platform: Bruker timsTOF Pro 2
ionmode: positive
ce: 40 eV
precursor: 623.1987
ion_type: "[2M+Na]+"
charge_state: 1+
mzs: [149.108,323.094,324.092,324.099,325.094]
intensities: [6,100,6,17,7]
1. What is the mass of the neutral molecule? 300.1045
2. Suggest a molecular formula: C15H16N4OS
3. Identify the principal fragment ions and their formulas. 323.094 C15H16N4NaOS+, 149.108 C9H13N2+
4. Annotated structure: CC(c1ccccn1)N(C)Cc1nnc(-c2cccs2)o1
